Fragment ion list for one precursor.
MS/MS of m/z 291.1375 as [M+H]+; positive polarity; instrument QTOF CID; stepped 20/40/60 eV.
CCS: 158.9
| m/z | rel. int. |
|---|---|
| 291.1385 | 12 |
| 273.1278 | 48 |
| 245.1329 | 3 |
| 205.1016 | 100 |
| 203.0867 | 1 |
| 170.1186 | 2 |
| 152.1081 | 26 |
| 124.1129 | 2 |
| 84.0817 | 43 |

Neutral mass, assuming [M+H]+: 291.1375 - 1.0073 = 290.1302 Da.
Tolerance 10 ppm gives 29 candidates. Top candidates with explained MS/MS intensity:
C10H16F2N6O2 -0.2 ppm, 69%
C12H22N2O4S +0.7 ppm, 69%
C12H19F5O2 -1.0 ppm, 68%
C16H14N6 +7.7 ppm, 46%
C8H18N8O2S +9.9 ppm, 46%
Tied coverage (C12H22N2O4S / C10H16F2N6O2). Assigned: C12H22N2O4S | +0.7 ppm | RDBE 3
The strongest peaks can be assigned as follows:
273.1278 C12H21N2O3S+, loss of water (H2O)
245.1329 C11H21N2O2S+, loss of CH2O2
205.1016 C8H17N2O2S+, loss of C4H6O2
152.1081 C9H14NO+, loss of C3H9NO3S
84.0817 C5H10N+, loss of C7H13NO4S; tetrahydropyridinium (piperidine type)
Substructure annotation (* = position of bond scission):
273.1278 *C(C)(C)C(=O)N1CCCC(N2CCCS2(=O)=O)C1
205.1016 *N1CCCC(N2CCCS2(=O)=O)C1
152.1081 *C1CCCN(C(=O)C(*)(C)C)C1
84.0817 *C1CCCN(*)C1
The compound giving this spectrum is 2-[1-(2-hydroxy-2-methylpropanoyl)piperidin-3-yl]-1lambda6,2-thiazolidine-1,1-dione, C12H22N2O4S, SMILES CC(C)(O)C(=O)N1CCCC(N2CCCS2(=O)=O)C1.
